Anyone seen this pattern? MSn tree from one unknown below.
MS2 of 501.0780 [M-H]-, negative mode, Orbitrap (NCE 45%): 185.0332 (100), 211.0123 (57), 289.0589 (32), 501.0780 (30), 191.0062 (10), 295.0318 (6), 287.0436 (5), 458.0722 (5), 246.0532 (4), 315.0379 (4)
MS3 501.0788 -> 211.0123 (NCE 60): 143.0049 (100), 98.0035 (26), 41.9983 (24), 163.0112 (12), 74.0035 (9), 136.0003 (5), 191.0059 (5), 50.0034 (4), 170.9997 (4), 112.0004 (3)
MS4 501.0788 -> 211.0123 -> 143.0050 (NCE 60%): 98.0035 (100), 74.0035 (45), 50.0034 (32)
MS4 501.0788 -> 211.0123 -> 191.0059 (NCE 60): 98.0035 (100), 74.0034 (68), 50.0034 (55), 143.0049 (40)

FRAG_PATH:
C24H11F6N4O2- -(C15H9F3N2O)-> C9H2F3N2O- -(FH)-> C9HF2N2O-
formula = C24H12F6N4O2
name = DJ-V-159
smiles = N#Cc1ccc(NC(=O)c2cccc(C(=O)Nc3ccc(C#N)c(C(F)(F)F)c3)c2)cc1C(F)(F)F
